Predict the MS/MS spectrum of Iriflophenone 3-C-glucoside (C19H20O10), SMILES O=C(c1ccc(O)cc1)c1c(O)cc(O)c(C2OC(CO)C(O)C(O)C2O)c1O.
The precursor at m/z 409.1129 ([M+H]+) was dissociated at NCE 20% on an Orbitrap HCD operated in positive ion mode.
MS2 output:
strong (>30%): 195.0294 [C9H7O5+] 259.0607 [C14H11O5+] 271.0609 [C15H11O5+] 289.0716 [C15H13O6+] 313.0715 [C17H13O6+] 325.0715 [C18H13O6+]
medium (5-30%): 121.0288 [C7H5O2+] 219.0295 [C11H7O5+] 231.0294 [C12H7O5+] 247.0605 [C13H11O5+] 261.0401 [C13H9O6+] 279.0510 [C13H11O7+] 285.0769 [C16H13O5+] 337.0716 [C19H13O6+] 355.0820 [C19H15O7+] 373.0928 [C19H17O8+]
